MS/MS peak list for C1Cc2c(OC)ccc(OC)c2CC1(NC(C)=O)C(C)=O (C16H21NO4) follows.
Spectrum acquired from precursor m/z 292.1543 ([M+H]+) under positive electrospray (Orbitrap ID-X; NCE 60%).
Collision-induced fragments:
[191.107, 299] "C12H15O2+"|[189.092, 634] "C12H13O2+"|[176.084, 312] "C11H12O2+"|
[175.076, 51] "C11H11O2+"|[174.068, 630] "C11H10O2+"|[161.060, 58] "C10H9O2+"|
[160.089, 71] "C11H12O+"|[159.081, 56] "C11H11O+"|[159.045, 142]|
[158.073, 196] "C11H10O+"|[145.065, 50] "C10H9O+"|[129.070, 50] "C10H9+"|
[121.065, 58] "C8H9O+"|[60.044, 169] "C2H6NO+"|[43.018, 1000] "C2H3O+"
